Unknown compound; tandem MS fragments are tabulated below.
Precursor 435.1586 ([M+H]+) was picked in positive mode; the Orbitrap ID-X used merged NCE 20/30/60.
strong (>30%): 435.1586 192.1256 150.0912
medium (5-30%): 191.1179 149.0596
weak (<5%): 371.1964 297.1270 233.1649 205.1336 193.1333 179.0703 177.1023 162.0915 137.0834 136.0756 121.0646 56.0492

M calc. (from [M+H]+): 435.1586 - 1.0073 = 434.1513 Da
5 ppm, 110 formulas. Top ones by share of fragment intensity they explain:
C21H26N2O6S +0.4 ppm, 100%
C19H28F2N2O3S2 +0.9 ppm, 100%
C14H26N8O4S2 -1.2 ppm, 100%
The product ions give C21H26N2O6S and C14H26N8O4S2 the same support; formula: C21H26N2O6S (+0.4 ppm, RDBE 10).
Breaking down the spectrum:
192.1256 C11H16N2O+, loss of C10H11O5S
191.1179 C11H15N2O+, loss of C10H12O5S
177.1023 C10H13N2O+, loss of C11H14O5S
150.0912 C9H12NO+, loss of C12H15NO5S
149.0596 C9H9O2+, loss of C12H18N2O4S
56.0492 C3H6N+, loss of C18H21NO6S
These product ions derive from COc1cccc(N2CCN(S(=O)(=O)CCCOc3ccc4c(c3)OCO4)CC2)c1, molecular formula C21H26N2O6S.
